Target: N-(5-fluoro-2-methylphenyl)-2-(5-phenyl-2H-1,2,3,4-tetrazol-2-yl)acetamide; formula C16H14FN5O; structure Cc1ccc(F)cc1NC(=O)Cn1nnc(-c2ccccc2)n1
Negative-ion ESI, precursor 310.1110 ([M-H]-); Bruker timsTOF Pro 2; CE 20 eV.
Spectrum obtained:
strong (>30%): 102.0357 145.0521 [C7H5N4-] 159.0675 [C8H7N4-] 282.1049 310.1111 [C16H13FN5O-]
medium (5-30%): 104.0508 [C7H6N-] 117.0464 119.0504 [C8H7O-] 150.0354
weak (<5%): 134.0410 [C8H5FN-] 179.0624 212.0870
CCS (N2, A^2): 175.1
